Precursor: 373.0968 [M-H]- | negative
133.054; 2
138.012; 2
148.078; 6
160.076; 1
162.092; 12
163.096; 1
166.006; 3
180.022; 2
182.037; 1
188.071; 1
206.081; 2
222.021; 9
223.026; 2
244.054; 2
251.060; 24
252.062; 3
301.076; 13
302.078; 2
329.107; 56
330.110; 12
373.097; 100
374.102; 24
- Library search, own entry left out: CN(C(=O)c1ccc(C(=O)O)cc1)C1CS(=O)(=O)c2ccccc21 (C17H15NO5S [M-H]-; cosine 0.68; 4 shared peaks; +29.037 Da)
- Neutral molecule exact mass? 374.1033
- Molecular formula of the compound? C19H19ClN2O4
- Which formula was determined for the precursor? C19H18ClN2O4-
- Identified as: 4-[({[(4-chlorophenyl)methyl]carbamoyl}methyl)(ethyl)carbamoyl]benzoic acid
- Identify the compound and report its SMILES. CCN(CC(=O)NCc1ccc(Cl)cc1)C(=O)c1ccc(C(=O)O)cc1
- Instrument: Bruker timsTOF Pro 2
- CE: 20 eV
- CCS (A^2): 191.2
